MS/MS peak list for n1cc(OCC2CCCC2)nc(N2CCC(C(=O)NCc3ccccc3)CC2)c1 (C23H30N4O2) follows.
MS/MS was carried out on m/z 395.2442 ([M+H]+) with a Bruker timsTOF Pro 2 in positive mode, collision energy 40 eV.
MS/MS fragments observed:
* 91.0548; 21 <C7H7+>
* 124.0515; 36 <C5H6N3O+>
* 150.0672; 4 <C7H8N3O+>
* 176.0821; 3 <C9H10N3O+>
* 178.0982; 60 <C9H12N3O+>
* 206.0931; 100 <C10H12N3O2+>
* 313.1661; 54 <C17H21N4O2+>
* 395.2452; 4 <C23H31N4O2+>
CCS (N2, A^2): 198.7
